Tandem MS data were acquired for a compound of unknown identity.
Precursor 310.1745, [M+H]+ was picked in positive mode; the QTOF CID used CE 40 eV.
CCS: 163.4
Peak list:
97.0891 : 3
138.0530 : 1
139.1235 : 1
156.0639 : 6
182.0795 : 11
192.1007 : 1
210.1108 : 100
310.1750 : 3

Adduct [M+H]+ -> M = 310.1745 - 1.0073 = 309.1672 Da
Taking C13H22F3N3O2 from the 18 candidates at 10 ppm (+2.6 ppm error, RDBE 3).
The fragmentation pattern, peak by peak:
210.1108 C9H15F3NO+, loss of C4H8N2O
182.0795 C7H11F3NO+, loss of C6H12N2O
156.0639 C5H9F3NO+, loss of C8H14N2O
Hence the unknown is CC(O)(CN1CCCC(N2CCNCC2=O)C1)C(F)(F)F, corresponding to C13H22F3N3O2.
